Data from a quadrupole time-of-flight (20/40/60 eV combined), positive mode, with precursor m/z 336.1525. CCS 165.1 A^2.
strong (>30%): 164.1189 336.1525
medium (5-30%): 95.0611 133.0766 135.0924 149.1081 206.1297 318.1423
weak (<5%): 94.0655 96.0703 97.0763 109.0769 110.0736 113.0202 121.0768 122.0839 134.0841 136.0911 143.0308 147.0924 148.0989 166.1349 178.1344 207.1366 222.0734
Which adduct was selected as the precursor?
[M+H]+
So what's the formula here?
C17H19F2N3O2
Groups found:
amide, benzene ring, piperidine, pyrazole, aryl fluoride
SMILES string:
Cc1cc(C2CCCN(C(=O)COc3ccc(F)c(F)c3)C2)[nH]n1
